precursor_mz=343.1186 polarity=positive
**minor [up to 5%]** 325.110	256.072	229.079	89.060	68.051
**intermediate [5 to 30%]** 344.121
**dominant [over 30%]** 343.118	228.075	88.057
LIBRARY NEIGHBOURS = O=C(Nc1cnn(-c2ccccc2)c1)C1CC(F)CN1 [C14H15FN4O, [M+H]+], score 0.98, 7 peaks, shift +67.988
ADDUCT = [M+H]+
FORMULA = C15H14F4N4O
PRECURSOR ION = C15H15F4N4O+
FRAGMENTS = 88.057 C4H7FN+; 68.051 C4H6N+
SMILES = c1(-n2cc(NC(=O)C3CC(F)CN3)cn2)ccc(C(F)(F)F)cc1
NAME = (2R,4S)-4-fluoro-N-{1-[4-(trifluoromethyl)phenyl]-1H-pyrazol-4-yl}pyrrolidine-2-carboxamide
INSTRUMENT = Bruker timsTOF Pro 2
COLLISION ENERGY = 20 eV
CCS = 189.5
